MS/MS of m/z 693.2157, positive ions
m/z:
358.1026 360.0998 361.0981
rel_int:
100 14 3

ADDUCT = [2M+Na]+
NEUTRAL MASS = 335.1126
FORMULA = C16H21N3OS2
FRAGMENTS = 358.1026 C16H21N3NaOS2+
INSTRUMENT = Bruker timsTOF Pro 2
COLLISION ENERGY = 20 eV
CCS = 269.0
